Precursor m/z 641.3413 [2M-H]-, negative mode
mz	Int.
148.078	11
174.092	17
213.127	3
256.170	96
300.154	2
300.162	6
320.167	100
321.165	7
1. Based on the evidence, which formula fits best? C18H24FNO3
2. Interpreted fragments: 320.167 C18H23FNO3-; 256.170 C17H22NO-; 174.092 C11H12NO-
3. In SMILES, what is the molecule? C(Cc1ccc(C(=O)O)cc1)C(=O)NC(C)C1CCC(F)CC1
4. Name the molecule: 4-(2-{[1-(4-fluorocyclohexyl)ethyl]carbamoyl}ethyl)benzoic acid
5. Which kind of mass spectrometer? Bruker timsTOF Pro 2
6. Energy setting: 60 eV
7. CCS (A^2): 249.2
